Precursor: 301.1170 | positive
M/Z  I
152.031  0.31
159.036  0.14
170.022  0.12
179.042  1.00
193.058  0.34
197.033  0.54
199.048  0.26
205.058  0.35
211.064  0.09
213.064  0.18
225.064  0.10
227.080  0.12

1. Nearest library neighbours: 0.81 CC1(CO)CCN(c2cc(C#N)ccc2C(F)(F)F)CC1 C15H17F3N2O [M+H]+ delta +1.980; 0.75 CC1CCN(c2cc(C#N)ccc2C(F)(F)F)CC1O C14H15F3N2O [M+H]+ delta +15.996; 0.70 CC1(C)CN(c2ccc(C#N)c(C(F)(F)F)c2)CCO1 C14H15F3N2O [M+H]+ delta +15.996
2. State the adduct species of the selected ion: [M+H]+
3. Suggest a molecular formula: C14H15F3N2O2
4. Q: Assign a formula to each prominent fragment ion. 213.064 C10H8F3N2+; 199.048 C9H6F3N2+; 197.033 C9H4F3N2+; 179.042 C9H5F2N2+; 152.031 C8H4F2N+
5. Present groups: methoxy, aniline nitrogen, nitrile, benzene ring, morpholine, trifluoromethyl
6. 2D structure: c1cc(C(F)(F)F)c(N2CCOC(COC)C2)cc1C#N
7. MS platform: Bruker timsTOF Pro 2
8. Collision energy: 40 eV
9. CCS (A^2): 163.8
